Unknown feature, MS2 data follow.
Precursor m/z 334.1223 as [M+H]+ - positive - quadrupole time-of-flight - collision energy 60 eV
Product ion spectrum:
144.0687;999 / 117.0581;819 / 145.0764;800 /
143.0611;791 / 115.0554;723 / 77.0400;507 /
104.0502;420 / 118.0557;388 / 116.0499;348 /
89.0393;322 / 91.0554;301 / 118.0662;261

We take [M+H]+, so the intact neutral weighs 334.1223 - 1.0073 = 333.1150 Da.
Formula: C16H19N3O3S, +0.9 ppm, RDBE 9 (one of 65 candidates at 10 ppm).
Assign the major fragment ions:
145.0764 C9H9N2+, loss of C7H11NO3S
144.0687 C9H8N2+, loss of C7H12NO3S
143.0611 C9H7N2+, loss of C7H13NO3S
91.0554 C7H7+, loss of C9H13N3O3S
89.0393 C7H5+, loss of C9H15N3O3S
77.0400 C6H5+, loss of C10H15N3O3S; phenyl
Portions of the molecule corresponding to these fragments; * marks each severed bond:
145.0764 *c1cnn(-c2ccccc2)c1
144.0687 *c1cnn(-c2ccccc2)c1
143.0611 *c1cnn(-c2ccccc2)c1
91.0554 *C1CC(*)C12CCC2
Pretty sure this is N-{3-hydroxyspiro[3.3]heptan-1-yl}-1-phenyl-1H-pyrazole-4-sulfonamide, C16H19N3O3S, SMILES O=S(=O)(NC1CC(O)C12CCC2)c1cnn(-c2ccccc2)c1.
